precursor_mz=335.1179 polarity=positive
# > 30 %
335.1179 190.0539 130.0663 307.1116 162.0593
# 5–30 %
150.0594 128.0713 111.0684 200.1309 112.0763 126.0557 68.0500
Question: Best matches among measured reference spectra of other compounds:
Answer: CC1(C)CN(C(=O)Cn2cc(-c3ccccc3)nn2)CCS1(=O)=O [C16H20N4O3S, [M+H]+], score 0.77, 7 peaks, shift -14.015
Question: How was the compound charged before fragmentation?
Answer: [M+H]+
Question: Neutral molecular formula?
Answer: C15H18N4O3S
Question: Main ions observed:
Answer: 190.0539 C7H12NO3S+; 162.0593 C6H12NO2S+; 150.0594 C5H12NO2S+; 112.0763 C6H10NO+; 68.0500 C4H6N+
Question: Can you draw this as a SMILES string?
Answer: CS(=O)(=O)C1CCN(C(=O)Cn2cc(-c3ccccc3)nn2)C1
Question: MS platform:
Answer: Bruker timsTOF Pro 2
Question: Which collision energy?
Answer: 20 eV
Question: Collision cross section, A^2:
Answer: 176.7
